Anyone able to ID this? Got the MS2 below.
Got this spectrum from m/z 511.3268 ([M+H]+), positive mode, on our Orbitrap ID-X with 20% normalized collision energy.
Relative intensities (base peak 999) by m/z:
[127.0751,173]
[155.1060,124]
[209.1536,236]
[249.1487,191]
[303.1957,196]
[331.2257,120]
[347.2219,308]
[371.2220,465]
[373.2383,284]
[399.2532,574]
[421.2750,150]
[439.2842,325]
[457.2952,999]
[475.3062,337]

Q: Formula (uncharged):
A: C28H46O8
Q: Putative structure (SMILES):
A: CC(CC(O)C(C)(O)C1CCC2(O)C3=CC(=O)C4CC(O)C(O)CC4(C)C3CCC12C)C(C)(O)CO
Q: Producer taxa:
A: Chenopodium quinoa
